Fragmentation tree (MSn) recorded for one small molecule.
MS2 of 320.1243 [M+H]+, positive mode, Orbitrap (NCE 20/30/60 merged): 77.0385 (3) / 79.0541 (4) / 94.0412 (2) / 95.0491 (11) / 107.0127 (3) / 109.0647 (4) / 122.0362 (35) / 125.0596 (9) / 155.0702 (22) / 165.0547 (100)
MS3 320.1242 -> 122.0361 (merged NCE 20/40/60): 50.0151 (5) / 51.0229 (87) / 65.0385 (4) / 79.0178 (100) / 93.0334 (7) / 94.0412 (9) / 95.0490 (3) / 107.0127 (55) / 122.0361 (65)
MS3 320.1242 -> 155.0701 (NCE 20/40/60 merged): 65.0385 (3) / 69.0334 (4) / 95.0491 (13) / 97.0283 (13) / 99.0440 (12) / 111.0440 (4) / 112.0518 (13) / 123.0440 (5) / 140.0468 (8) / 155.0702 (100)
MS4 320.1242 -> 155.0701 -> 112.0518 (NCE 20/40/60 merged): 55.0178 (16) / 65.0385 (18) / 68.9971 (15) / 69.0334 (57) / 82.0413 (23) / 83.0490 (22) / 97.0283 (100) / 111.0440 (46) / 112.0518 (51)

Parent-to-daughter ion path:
C15H18N3O5+ -(C8H12N3O3)-> C7H6O2+
What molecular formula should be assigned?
C15H17N3O5
Structural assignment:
COc1cc(OC)cc(C(=O)N2CCC3(C2)NC(=O)NC3=O)c1
